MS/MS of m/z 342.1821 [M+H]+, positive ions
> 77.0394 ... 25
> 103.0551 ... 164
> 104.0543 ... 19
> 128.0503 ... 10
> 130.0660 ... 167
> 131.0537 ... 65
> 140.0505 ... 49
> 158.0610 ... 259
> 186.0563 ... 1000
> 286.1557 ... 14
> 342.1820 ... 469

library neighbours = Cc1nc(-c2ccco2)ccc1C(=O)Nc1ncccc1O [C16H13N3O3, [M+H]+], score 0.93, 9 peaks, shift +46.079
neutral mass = 341.1739
candidate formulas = C19H23N3O3 (+2.6 ppm), C14H29F2N3S2 (-6.7 ppm), C16H27N3O3S (-7.3 ppm); 41 CHNOPSFCl formulas within 10 ppm
formula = C19H23N3O3
smiles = CCC(=O)NC1CCCN(C(=O)c2ccc(-c3ccco3)nc2C)C1
instrument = Bruker timsTOF Pro 2
collision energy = 20/40/60 eV combined
ccs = 180.4
